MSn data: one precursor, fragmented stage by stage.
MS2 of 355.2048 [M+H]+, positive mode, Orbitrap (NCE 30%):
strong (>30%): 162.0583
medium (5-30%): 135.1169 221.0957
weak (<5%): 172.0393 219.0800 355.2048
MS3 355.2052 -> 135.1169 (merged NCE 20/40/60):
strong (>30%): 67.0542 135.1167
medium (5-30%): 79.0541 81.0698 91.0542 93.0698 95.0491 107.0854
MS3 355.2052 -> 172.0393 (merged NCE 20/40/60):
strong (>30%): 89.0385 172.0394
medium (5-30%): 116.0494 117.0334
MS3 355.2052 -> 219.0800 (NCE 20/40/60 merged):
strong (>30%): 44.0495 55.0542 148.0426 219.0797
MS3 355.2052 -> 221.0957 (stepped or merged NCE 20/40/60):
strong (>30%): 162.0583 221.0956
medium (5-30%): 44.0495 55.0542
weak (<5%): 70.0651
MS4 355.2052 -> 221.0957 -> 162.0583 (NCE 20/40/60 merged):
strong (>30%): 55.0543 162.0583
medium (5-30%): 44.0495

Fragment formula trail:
C18H31N2O3S+ -(C8H16N2O3S)-> C10H15+
C18H31N2O3S+ -(C10H16)-> C8H15N2O3S+
C18H31N2O3S+ -(C10H14)-> C8H17N2O3S+ -(C2H5NO)-> C6H12NO2S+
Q: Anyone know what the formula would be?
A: C18H30N2O3S
Q: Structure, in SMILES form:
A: CN(CC(=O)N(C)C1C2CC3CC(C2)CC1C3)C1CCS(=O)(=O)C1
